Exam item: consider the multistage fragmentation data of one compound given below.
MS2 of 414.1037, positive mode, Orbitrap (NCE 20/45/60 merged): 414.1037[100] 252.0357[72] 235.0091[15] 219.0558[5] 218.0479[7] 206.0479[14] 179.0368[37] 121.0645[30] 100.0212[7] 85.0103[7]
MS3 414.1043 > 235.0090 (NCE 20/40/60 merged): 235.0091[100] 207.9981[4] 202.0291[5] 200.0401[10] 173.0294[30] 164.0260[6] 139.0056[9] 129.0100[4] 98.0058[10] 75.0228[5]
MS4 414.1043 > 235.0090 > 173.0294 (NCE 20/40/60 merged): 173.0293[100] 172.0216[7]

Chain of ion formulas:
C21H21ClN3O2S+ -(C10H13NO2)-> C11H8ClN2S+
Which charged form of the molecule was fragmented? [M+H]+. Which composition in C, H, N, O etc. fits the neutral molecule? C21H20ClN3O2S. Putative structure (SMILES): COc1ccc(CCC(=O)Nc2c3c(nn2-c2ccc(Cl)cc2)CSC3)cc1.
